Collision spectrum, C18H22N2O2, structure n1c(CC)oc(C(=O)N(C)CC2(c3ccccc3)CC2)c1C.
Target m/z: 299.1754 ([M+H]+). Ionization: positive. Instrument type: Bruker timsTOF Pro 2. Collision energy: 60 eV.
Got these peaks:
Dominant [>30%]: [103.055 [C8H7+]	112.076 [C6H10NO+]	91.055 [C7H7+]	97.053 [C5H7NO+]]
Intermediate [5-30%]: [116.063 [C9H8+]	115.055 [C9H7+]	129.070 [C10H9+]	111.068 [C6H9NO+]	128.063 [C10H8+]	84.045 [C4H6NO+]	77.040 [C6H5+]	110.062 [C6H8NO+]	127.055 [C10H7+]	84.081 [C5H10N+]	156.082 [C11H10N+]	82.066 [C5H8N+]]
